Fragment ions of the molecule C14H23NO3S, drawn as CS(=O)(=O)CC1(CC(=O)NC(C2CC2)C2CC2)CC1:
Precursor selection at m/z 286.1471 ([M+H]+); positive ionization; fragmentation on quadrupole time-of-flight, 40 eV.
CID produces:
dominant:
95.0865
intermediate:
67.0555, 77.0398, 81.0017, 93.0708, 112.1126, 147.0483
minor:
80.0626
